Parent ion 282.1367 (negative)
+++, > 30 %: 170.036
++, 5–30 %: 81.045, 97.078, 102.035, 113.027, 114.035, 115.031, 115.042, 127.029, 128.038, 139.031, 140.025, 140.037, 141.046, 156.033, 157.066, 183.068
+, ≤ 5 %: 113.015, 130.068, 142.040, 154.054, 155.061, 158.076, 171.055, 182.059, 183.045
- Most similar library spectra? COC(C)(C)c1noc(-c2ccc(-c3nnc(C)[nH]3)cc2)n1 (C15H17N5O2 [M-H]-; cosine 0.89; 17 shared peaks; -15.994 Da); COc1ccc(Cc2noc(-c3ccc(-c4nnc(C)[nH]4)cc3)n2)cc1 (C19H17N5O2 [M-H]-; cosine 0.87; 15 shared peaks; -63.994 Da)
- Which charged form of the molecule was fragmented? [M-H]-
- Possible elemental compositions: C15H17N5O (+2.4 ppm), C11H22FNO6 (+3.0 ppm), C14H21NO5 (+7.1 ppm), C10H23FN3O3P (-7.5 ppm), C12H23F2NO2S (+7.8 ppm); 17 CHNOPSFCl formulas within 10 ppm
- Identify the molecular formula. C15H17N5O
- Composition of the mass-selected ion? C15H16N5O-
- Top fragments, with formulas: 140.025 C8H2N3-, 139.031 C9H3N2-, 128.038 C8H4N2-, 115.031 C7H3N2-, 81.045 C4H5N2-
- What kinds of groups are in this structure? benzene ring
- Give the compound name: 3-tert-butyl-5-[4-(5-methyl-4H-1,2,4-triazol-3-yl)phenyl]-1,2,4-oxadiazole
- Structure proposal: Cc1nnc(-c2ccc(-c3nc(C(C)(C)C)no3)cc2)[nH]1
- Which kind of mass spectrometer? Bruker timsTOF Pro 2
- Which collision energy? 60 eV
- CCS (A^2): 177.7
